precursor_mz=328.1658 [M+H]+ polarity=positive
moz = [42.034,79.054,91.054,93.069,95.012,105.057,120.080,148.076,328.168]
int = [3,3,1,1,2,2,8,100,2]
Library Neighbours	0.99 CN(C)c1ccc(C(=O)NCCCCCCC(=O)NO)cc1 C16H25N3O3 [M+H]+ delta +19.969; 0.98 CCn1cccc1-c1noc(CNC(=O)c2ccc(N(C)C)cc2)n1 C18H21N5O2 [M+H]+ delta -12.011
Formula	C18H21N3O3
Fragments	148.076 C9H10NO+, 120.080 C8H10N+
Smiles	CN(C)c1ccc(C(=O)N2CCN(C(=O)c3ccco3)CC2)cc1
Instrument	Orbitrap ID-X
Collision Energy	stepped or merged NCE 15/20/60
